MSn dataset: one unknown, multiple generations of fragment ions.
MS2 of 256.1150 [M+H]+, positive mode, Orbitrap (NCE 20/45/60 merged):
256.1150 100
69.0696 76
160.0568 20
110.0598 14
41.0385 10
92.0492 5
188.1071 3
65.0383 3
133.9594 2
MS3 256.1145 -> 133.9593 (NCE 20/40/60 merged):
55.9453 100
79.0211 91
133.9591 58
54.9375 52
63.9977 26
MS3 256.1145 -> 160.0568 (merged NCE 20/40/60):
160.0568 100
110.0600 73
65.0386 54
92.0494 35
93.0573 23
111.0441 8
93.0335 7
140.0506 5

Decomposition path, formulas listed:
C13H16F2NO2+ -(C6H8O)-> C7H8F2NO+
Formula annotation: C13H15F2NO2. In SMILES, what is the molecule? N(C(=O)C1CCCC1)c1ccc(OC(F)F)cc1.
